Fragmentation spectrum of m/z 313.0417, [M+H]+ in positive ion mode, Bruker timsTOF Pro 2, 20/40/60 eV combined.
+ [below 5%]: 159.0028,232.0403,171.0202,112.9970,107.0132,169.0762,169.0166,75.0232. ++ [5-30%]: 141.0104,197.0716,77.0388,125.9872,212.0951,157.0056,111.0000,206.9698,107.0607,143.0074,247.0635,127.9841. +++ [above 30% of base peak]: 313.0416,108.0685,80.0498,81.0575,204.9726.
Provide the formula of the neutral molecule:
C13H13ClN2O3S
Q: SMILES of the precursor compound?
n1ccc(C)cc1NS(=O)(=O)c1ccc(OC)c(Cl)c1
